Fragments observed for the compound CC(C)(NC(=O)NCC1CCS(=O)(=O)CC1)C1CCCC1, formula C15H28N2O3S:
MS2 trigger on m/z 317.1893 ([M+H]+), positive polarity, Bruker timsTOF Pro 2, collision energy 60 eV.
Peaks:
[69.0698]=0.166 <C5H9+>
[77.0384]=0.084
[79.0540]=0.341 <C6H7+>
[81.0699]=1.000 <C6H9+>
[147.0477]=0.174 <C6H11O2S+>
CCS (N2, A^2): 177.5
